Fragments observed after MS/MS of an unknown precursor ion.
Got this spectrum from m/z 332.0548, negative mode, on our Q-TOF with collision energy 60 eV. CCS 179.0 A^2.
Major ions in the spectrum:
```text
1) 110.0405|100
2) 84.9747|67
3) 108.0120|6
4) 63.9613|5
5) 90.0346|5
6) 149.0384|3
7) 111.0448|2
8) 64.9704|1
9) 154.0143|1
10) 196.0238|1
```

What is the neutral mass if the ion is [M-H]-? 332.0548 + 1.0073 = 333.0621 Da.
For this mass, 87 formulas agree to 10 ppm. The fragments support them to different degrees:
C12H16FN3O3S2 +1.1 ppm, 100%
C11H15N3O7S -3.0 ppm, 100%
C7H11F4N7O2S -3.1 ppm, 100%
In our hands C12H16FN3O3S2 and C11H15N3O7S covered the product ions equally; we went with C12H16FN3O3S2 (+1.1 ppm, RDBE 6).
Which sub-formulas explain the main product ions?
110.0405 C6H5FN-, loss of C6H10N2O3S2
108.0120 C2H6NO2S-, loss of C10H9FN2OS
90.0346 C6H4N-, loss of C6H11FN2O3S2
84.9747 C3HOS-, loss of C9H14FN3O2S
63.9613 O2S-, loss of C12H15FN3OS
Fragment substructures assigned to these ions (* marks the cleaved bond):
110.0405 *Nc1ccc(F)cc1
108.0120 *S(=O)(=O)N(C)C
90.0346 *Nc1ccc(*)cc1
Verdict: CN(C)S(=O)(=O)N1CSCC1C(=O)Nc1ccc(F)cc1 (formula C12H16FN3O3S2).
